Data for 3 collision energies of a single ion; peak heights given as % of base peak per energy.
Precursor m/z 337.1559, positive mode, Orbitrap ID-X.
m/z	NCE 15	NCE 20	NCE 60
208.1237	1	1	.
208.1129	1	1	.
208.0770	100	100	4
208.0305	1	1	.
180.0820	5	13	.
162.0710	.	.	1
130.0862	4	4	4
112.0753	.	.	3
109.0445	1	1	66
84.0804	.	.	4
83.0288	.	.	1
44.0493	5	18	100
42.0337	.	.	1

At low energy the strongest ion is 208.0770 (C11H11FNO2+), but at high energy 44.0493 (C2H6N+) outgrows it.
- Which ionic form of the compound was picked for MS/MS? [M+H]+
- Annotated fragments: 208.0770 C11H11FNO2+, 180.0820 C10H11FNO+, 109.0445 C7H6F+, 44.0493 C2H6N+
- Best-fit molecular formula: C17H21FN2O4
- Please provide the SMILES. CN(CC(=O)N1CCCC(C(=O)O)C1)C(=O)Cc1ccccc1F
